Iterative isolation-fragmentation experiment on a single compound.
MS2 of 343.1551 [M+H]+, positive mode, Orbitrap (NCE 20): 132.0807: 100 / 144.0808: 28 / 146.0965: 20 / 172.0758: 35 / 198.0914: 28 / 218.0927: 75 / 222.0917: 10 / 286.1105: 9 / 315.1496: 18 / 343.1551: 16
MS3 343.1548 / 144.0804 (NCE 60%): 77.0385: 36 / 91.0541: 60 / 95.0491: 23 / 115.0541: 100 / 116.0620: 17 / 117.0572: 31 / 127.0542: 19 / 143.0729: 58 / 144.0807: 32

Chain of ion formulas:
C21H19N4O+, minus C11H9N3O gives C10H10N+
Formula: C21H18N4O
Name: 5-ethyl-N-(2-naphthyl)-1-phenyl-1H-1,2,3-triazole-4-carboxamide
Smiles: CCc1c(C(=O)Nc2ccc3ccccc3c2)nnn1-c1ccccc1
